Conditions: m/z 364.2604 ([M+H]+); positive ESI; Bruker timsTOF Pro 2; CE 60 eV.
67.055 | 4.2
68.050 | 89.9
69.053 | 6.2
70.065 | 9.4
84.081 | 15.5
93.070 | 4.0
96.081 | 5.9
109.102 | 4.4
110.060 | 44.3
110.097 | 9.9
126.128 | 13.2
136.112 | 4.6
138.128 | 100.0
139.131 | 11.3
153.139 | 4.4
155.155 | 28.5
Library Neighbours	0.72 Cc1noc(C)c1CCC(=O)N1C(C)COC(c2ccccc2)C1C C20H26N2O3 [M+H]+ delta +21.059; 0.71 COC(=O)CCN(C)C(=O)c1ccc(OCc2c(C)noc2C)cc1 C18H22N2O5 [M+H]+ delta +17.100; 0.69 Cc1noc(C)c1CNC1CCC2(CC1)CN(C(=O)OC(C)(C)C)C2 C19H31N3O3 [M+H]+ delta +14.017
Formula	C20H33N3O3
Precursor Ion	C20H34N3O3+
Name	tert-butyl 2-{1-[(3,5-dimethyl-1,2-oxazol-4-yl)methyl]piperidin-2-yl}pyrrolidine-1-carboxylate
Smiles	Cc1onc(C)c1CN1CCCCC1C1CCCN1C(=O)OC(C)(C)C
